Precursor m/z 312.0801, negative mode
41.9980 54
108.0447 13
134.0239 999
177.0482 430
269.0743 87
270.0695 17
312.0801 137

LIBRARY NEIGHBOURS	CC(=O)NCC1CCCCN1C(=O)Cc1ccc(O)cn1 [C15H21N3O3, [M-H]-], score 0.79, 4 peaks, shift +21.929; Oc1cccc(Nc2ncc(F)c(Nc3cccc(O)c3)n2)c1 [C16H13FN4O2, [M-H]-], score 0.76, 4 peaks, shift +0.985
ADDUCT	[M-H]-
FORMULA	C16H15N3O2S
SMILES	c1(C)cc(C)nc2sc(C(=O)Nc3cccc(O)c3)c(N)c12
INSTRUMENT	Orbitrap ID-X
COLLISION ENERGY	30% (normalized)
